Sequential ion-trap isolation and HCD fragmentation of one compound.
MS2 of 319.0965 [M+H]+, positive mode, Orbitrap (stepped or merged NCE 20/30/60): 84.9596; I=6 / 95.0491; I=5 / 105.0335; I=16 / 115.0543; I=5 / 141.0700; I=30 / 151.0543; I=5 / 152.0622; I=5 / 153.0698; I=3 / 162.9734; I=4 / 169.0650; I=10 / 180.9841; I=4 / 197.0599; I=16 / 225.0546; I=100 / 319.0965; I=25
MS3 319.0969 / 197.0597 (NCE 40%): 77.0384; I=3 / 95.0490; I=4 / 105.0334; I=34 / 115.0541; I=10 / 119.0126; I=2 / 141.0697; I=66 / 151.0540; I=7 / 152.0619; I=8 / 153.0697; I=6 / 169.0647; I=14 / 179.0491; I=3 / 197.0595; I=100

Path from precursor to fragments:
C20H15O4+, minus C7H6O2 gives C13H9O2+
formula	C20H14O4
class	Benzofuranones
smiles	c1cc(O)ccc1C1(c2ccc(O)cc2)OC(=O)c2ccccc21
name	phenolphthalein
